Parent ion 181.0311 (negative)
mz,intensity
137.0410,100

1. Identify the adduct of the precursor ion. [M-H]-
2. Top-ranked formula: C9H7FO3
3. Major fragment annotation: 137.0410 C8H6FO-
4. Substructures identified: carboxylic acid, benzene ring, aryl fluoride
5. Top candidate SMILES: c12c(F)cccc1CC(C(=O)O)O2
6. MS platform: Orbitrap ID-X
7. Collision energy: NCE 30
